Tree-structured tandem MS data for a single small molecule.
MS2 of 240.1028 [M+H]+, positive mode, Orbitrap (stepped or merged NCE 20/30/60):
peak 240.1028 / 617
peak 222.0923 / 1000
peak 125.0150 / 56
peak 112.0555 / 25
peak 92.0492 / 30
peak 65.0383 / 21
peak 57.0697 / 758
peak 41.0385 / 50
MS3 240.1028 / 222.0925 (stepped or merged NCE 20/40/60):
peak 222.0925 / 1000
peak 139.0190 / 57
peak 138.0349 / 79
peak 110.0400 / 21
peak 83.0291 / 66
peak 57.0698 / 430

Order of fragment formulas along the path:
C12H15FNO3+, minus H2O gives C12H13FNO2+
Formula	C12H14FNO3
Name	5-(2,2-dimethylpropanamido)-2-fluorobenzoic acid
Smiles	CC(C)(C)C(=O)Nc1ccc(F)c(C(=O)O)c1
